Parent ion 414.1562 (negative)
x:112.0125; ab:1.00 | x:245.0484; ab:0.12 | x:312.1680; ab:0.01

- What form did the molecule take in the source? [M-H]-
- Formula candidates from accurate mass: C17H28F3NO5S (-1.3 ppm), C20H27F2NO4S (+1.4 ppm), C15H22F5N5O3 (-1.9 ppm), C23H21N5O3 (-2.3 ppm); 125 CHNOPSFCl formulas within 10 ppm
- What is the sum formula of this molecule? C20H27F2NO4S
- Parent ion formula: C20H26F2NO4S-
- SMILES: CC1(C)CC(NC(=O)c2c(F)ccc(S(=O)(=O)C3CCCC3)c2F)C(C)(C)O1
- MS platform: Bruker timsTOF Pro 2
- Which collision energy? 60 eV
- CCS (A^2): 214.7
